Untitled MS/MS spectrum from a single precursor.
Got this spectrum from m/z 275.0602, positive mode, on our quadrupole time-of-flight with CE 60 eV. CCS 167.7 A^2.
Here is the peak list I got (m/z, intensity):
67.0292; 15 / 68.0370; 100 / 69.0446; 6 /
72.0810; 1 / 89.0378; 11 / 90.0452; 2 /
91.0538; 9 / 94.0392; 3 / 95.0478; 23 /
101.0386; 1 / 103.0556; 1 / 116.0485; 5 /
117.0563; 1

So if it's [M+H]+, the molecule itself is 275.0602 - 1.0073 = 274.0529 Da.
Taking C12H10N4O2S from the 43 candidates at 10 ppm (+1.7 ppm error, RDBE 10).
Proposed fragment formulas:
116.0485 C8H6N+, loss of C4H5N3O2S
94.0392 C4H4N3+, loss of C8H7NO2S
91.0538 C7H7+, loss of C5H4N4O2S
89.0378 C7H5+, loss of C5H6N4O2S
Substructures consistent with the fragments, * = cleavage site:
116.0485 *c1ccc(C#N)cc1C
94.0392 *Nc1cnccn1
91.0538 *c1ccc(*)c(C)c1
89.0378 *c1ccc(*)c(C)c1
Matched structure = 4-cyano-2-methyl-N-(pyrazin-2-yl)benzene-1-sulfonamide, C12H10N4O2S, Cc1cc(C#N)ccc1S(=O)(=O)Nc1cnccn1
